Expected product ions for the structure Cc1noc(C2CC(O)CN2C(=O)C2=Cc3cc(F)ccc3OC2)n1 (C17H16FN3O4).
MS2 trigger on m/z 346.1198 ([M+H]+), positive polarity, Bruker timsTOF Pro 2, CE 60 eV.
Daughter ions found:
M/Z          Rel. Int.    ion
75.0230      6            C6H3+
82.0286      3            C4H4NO+
83.0287      3            C5H4F+
91.0542      2            C7H7+
95.0288      3            C6H4F+
101.0388     39           C8H5+
107.0290     4            C7H4F+
107.0488     3            C7H7O+
121.0452     8            C8H6F+
123.0241     4            C7H4FO+
129.0451     3
133.0452     52           C9H6F+
149.0403     100          C9H6FO+
177.0352     9            C10H6FO2+
Ion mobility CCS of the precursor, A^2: 180.0
